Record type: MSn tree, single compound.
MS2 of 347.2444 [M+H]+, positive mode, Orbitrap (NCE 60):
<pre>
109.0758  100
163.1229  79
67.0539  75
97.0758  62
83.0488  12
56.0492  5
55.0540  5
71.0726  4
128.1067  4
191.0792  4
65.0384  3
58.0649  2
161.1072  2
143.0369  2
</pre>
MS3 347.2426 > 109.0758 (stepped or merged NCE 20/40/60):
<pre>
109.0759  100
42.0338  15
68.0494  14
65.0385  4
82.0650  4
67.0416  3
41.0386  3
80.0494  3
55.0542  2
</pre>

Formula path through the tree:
C19H31N4O2+ -(C13H22N2O2)-> C6H9N2+
- Deduce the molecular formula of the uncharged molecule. C19H30N4O2
- Structure, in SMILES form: Cn1cc(CN2CCN(C(=O)C3CCCO3)CC2)c(C2CCCC2)n1
